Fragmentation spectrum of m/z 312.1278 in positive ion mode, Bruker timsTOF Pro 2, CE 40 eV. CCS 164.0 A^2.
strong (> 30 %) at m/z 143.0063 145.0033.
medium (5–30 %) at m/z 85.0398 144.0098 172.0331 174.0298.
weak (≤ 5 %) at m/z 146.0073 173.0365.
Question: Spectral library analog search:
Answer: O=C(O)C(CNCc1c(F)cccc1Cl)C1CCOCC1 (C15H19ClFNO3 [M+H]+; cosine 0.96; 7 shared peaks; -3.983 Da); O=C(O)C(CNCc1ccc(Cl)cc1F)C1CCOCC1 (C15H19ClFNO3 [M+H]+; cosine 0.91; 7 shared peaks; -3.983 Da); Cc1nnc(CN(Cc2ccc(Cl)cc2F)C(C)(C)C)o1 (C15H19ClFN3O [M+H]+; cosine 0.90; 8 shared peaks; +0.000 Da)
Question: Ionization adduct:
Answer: [M+H]+
Question: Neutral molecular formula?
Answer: C15H19ClFN3O
Question: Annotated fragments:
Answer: 172.0331 C8H8ClFN+, 143.0063 C7H5ClF+, 85.0398 C3H5N2O+
Question: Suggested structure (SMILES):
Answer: Cc1nnc(CN(Cc2cc(F)ccc2Cl)C(C)(C)C)o1
